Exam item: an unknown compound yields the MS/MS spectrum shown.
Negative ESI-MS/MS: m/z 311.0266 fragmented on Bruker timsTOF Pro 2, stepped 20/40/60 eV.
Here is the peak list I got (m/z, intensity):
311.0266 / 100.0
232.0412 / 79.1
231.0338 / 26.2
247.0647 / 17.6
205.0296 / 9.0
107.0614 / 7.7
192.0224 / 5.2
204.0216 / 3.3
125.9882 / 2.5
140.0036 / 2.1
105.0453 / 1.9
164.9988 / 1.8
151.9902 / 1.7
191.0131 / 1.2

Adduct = [M-H]-
Neutral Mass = 312.0335
Formula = C13H13ClN2O3S
Groups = methoxy; aniline nitrogen; sulfonamide; benzene ring; pyridine; aryl chloride
Smiles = COc1ccc(S(=O)(=O)Nc2cc(C)ccn2)cc1Cl
